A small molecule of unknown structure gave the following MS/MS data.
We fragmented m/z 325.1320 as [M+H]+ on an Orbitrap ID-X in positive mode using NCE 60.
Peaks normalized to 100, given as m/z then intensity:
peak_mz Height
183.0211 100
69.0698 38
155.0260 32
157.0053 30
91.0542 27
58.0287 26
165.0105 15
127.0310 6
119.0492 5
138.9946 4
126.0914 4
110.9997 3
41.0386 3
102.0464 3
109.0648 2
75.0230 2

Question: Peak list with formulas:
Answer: 183.0211 C9H8ClO2+; 155.0260 C8H8ClO+; 69.0698 C5H9+
Question: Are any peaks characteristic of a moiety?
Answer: 91.0542 = benzyl/tropylium
Question: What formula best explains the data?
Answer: C16H21ClN2O3
Question: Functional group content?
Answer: urea; benzene ring; aryl chloride
Question: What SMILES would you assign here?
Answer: CN(C(=O)NCc1cc(Cl)c2c(c1)OCCO2)C1CCCC1
